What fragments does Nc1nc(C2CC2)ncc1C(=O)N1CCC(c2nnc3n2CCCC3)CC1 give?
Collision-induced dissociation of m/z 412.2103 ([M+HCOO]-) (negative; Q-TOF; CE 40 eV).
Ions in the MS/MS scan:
366.206	999
364.188	20
299.163	34
282.137	64
231.126	26
177.078	197
159.067	26
134.073	95
